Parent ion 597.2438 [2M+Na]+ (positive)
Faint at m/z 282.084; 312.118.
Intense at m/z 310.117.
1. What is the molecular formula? C15H17N3O3
2. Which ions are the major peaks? 310.117 C15H17N3NaO3+
3. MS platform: Bruker timsTOF Pro 2
4. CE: 40 eV
5. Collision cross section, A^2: 242.7
